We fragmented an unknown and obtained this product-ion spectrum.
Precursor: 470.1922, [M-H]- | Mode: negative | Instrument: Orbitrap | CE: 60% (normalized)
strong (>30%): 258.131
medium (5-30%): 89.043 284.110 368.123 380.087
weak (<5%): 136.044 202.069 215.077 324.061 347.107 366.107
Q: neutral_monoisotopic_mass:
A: 471.1999
Q: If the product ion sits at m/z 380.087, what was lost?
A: C5H14O
Q: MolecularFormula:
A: C27H34ClNO2S
Q: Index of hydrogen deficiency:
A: 11
Q: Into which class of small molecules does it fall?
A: Indoles and derivatives / N-alkylindoles
Q: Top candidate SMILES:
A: CC(C)c1ccc2c(c1)c(SC(C)(C)C)c(CC(C)(C)C(=O)O)n2Cc1ccc(Cl)cc1
